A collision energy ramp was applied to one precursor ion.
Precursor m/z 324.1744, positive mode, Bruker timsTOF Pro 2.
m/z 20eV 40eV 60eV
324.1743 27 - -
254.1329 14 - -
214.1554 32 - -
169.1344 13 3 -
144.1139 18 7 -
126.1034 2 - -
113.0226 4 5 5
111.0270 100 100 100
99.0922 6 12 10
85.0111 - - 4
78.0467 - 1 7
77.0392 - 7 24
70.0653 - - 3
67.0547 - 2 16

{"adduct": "[M+H]+", "fragments": "254.1329 C12H20N3OS+, 214.1554 C10H20N3O2+, 169.1344 C9H17N2O+, 144.1139 C6H14N3O+, 111.0270 C6H7S+, 99.0922 C5H11N2+, 67.0547 C5H7+", "formula": "C16H25N3O2S", "smiles": "CC(C)C(=O)N1CCN(CC(=O)NC(C)c2cccs2)CC1"}
